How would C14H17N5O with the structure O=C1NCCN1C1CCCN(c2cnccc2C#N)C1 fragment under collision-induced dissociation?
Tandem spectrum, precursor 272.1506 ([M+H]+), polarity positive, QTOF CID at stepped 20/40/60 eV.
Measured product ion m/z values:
ABUNDANT, over 30%: 272.1514 [C14H18N5O+] 186.1031 [C11H12N3+]
LESS ABUNDANT, 5 to 30%: 170.0732 [C10H8N3+] 169.0764 [C11H9N2+] 158.0728 [C9H8N3+] 132.0565 [C7H6N3+] 130.0412 [C7H4N3+] 103.0297 [C6H3N2+]
